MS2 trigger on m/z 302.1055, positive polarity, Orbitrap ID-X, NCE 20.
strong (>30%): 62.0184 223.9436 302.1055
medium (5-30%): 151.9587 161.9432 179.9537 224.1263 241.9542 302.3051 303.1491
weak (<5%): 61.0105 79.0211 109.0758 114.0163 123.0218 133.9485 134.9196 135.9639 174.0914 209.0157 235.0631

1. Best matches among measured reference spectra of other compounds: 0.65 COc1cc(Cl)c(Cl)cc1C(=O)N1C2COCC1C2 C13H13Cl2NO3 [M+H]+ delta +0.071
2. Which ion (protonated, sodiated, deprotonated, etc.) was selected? [M+H-H2O]+
3. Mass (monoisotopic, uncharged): 319.1088
4. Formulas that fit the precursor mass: C16H18ClN3O2 (+0.1 ppm), C11H15F2N5O4 (-1.3 ppm), C10H18F4N3O2P (+4.7 ppm), C8H16F3N5O5 (-4.9 ppm), C9H15ClFN9O (+4.9 ppm); 25 CHNOPSFCl formulas within 5 ppm
5. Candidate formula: C16H18ClN3O2
6. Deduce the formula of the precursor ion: C16H17ClN3O+
7. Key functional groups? amide, pyridine, aryl chloride
8. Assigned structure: O=C(CC1(n2cccc2)CCOCC1)Nc1ccc(Cl)cn1
